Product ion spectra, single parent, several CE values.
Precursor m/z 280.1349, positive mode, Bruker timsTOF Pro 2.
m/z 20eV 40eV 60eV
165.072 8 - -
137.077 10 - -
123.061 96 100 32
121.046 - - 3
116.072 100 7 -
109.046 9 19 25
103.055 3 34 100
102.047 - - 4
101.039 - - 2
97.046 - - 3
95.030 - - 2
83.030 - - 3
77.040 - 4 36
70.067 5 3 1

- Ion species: [M+H]+
- Product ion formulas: 123.061 C8H8F+, 116.072 C5H10NO2+, 109.046 C7H6F+
- Chemical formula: C15H18FNO3
- Please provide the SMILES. CC(CC(=O)N(CC(=O)O)C1CC1)c1ccccc1F
